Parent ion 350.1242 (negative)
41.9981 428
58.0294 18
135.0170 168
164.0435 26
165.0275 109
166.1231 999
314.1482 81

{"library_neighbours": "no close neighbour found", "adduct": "[M+Cl]-", "candidate_formulas": "C12H21N5O5 (+1.7 ppm), C9H22FN5O6 (-1.9 ppm), C15H20F3N3O (-3.3 ppm), C15H26ClN3S (+3.8 ppm); 14 CHNOPSFCl formulas within 5 ppm", "formula": "C15H20F3N3O", "groups": "amide, imidazole, trifluoromethyl", "smiles": "O=C(NCc1ncc(C(F)(F)F)[nH]1)C1CC1C1CCCCC1", "name": "2-cyclohexyl-N-{[4-(trifluoromethyl)-1H-imidazol-2-yl]methyl}cyclopropane-1-carboxamide", "instrument": "Orbitrap ID-X", "collision_energy": "NCE 60"}
